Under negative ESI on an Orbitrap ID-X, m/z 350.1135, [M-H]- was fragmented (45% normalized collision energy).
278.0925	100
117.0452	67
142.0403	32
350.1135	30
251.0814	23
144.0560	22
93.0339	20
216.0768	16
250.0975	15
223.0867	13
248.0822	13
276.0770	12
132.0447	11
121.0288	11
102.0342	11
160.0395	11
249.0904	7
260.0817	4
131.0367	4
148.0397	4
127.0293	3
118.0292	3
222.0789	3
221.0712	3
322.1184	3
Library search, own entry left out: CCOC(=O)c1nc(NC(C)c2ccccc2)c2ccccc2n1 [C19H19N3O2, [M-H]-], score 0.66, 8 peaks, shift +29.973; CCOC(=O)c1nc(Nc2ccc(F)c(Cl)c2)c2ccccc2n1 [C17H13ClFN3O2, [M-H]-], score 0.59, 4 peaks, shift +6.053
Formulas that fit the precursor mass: C10H23ClFN3O7 (-0.2 ppm), C9H23F2N5O3S2 (-0.7 ppm), C11H21N5O6S (-1.4 ppm), C19H17N3O4 (-3.2 ppm); 38 CHNOPSFCl formulas within 5 ppm
Which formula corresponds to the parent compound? C19H17N3O4
Any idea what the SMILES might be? c1cc(CNc2nc(C(=O)OCC)nc3ccccc23)cc2c1OCO2
Proposed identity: ETHYL 4-{[(2H-1,3-BENZODIOXOL-5-YL)METHYL]AMINO}QUINAZOLINE-2-CARBOXYLATE
